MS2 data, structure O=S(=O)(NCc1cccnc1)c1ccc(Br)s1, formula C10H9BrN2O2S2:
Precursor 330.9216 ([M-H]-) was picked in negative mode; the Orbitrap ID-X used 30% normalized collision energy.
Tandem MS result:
INTENSE: m/z 330.9206 250.9944 80.9798 64.9697
MODERATE: m/z 94.9829 78.9182
FAINT: m/z 169.0069 160.9059
